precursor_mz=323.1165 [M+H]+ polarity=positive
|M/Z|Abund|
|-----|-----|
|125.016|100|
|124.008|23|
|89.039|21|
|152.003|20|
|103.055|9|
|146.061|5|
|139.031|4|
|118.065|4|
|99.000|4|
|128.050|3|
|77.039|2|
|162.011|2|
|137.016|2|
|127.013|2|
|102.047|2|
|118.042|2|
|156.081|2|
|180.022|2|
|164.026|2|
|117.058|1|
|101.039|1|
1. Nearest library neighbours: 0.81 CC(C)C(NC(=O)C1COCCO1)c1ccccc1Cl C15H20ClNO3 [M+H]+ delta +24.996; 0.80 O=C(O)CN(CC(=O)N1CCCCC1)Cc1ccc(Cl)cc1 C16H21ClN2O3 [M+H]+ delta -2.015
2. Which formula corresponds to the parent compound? C16H19ClN2O3
3. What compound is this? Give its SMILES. CC(C)C(C(=O)N1CC2(CNC(=O)O2)C1)c1cccc(Cl)c1
4. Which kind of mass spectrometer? Bruker timsTOF Pro 2
5. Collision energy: 60 eV
6. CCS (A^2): 180.2
